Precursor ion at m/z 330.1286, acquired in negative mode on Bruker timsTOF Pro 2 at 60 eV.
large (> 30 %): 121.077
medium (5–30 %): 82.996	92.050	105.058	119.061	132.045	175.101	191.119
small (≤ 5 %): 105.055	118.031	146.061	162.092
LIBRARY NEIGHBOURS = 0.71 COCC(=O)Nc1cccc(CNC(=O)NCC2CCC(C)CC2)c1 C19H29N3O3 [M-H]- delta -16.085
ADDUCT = [M-H]-
NEUTRAL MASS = 331.1354
FORMULA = C17H21N3O2S
FRAGMENTS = 191.119 C11H15N2O-, 175.101 C11H13NO-, 132.045 C8H6NO-, 121.077 C7H9N2-, 119.061 C7H7N2-, 105.058 C7H7N-, 92.050 C6H6N-, 82.996 C4H3S-
SMILES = CCCC(=O)Nc1cccc(CNC(=O)NCc2cccs2)c1
